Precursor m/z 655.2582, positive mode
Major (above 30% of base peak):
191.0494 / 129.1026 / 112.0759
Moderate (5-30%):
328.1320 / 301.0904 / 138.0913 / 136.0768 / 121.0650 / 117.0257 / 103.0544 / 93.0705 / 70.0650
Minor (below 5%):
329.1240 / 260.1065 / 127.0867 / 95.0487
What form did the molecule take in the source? [2M+H]+. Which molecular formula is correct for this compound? C14H21N3O4S. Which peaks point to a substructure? 70.0650 = pyrrolinium (proline/pyrrolidine immonium). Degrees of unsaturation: 6. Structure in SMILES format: CN1CC(NS(=O)(=O)N2CCCC2c2ccco2)CCC1=O. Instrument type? Bruker timsTOF Pro 2. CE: 60 eV. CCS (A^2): 232.9.
